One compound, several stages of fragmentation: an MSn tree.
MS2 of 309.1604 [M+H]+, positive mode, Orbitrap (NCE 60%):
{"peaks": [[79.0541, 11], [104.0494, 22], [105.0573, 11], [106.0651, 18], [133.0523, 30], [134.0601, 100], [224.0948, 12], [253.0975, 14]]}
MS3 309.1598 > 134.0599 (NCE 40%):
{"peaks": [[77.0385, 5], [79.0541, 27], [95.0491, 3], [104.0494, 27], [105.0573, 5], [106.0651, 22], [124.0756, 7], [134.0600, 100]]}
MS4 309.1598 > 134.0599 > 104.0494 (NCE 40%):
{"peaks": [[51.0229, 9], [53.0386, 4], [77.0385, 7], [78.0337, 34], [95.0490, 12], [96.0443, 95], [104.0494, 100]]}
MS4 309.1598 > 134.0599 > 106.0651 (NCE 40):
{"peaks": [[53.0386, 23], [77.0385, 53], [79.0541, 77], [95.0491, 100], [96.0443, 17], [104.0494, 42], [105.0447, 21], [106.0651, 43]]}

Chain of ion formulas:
C19H21N2O2+ -(C11H13NO)-> C8H8NO+ -(CH2O)-> C7H6N+
C19H21N2O2+ -(C11H13NO)-> C8H8NO+ -(CO)-> C7H8N+
{"formula": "C19H20N2O2", "smiles": "CCCCN(C(=O)c1cc2nc(C)ccc2o1)c1ccccc1"}
